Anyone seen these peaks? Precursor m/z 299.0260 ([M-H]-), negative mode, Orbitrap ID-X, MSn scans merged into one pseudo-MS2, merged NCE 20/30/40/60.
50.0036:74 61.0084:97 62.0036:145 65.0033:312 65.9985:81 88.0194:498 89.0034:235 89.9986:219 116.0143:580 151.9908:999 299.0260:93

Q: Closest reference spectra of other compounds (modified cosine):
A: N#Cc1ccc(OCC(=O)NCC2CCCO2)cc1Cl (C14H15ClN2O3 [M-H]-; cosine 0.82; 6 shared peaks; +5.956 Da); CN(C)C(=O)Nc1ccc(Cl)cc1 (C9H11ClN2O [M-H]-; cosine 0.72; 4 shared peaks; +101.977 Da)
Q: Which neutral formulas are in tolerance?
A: C12H13ClN2O3S (-0.9 ppm), C13H6ClFN6 (+2.1 ppm), C7H13ClF4N2O2S (+3.5 ppm), C8H14FN2O5PS (-4.1 ppm), C13H14ClO4P (+4.8 ppm); 39 CHNOPSFCl formulas within 5 ppm
Q: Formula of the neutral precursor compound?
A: C12H13ClN2O3S
Q: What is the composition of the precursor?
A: C12H12ClN2O3S-
Q: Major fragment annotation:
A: 65.0033 C4HO-
Q: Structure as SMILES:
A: CC(C)(C)C(=O)NS(=O)(=O)c1ccc(C#N)c(Cl)c1
